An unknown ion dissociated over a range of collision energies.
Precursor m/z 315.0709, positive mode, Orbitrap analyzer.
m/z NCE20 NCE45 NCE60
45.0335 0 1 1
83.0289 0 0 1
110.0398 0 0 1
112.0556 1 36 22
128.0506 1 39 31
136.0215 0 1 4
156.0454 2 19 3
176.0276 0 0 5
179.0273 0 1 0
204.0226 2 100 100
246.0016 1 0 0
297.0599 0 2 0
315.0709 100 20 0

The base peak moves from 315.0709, C15H12FN4OS+, at the lowest energy to 204.0226, C9H6N3OS+, at the highest.
- Fragmented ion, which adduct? [M+H]+
- Assign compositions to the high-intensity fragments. 204.0226 C9H6N3OS+, 112.0556 C6H7FN+
- Chemical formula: C15H11FN4OS
- Which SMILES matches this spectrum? Cc1cc(C(=O)Nc2nc(-c3cccnc3)cs2)ncc1F
